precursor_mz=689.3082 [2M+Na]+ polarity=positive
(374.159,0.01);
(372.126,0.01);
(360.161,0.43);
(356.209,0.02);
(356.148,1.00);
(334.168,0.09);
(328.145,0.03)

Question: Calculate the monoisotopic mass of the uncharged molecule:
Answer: 333.1590
Question: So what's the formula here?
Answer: C19H19N5O
Question: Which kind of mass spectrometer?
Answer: Bruker timsTOF Pro 2
Question: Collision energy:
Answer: 20 eV
Question: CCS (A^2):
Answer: 262.9
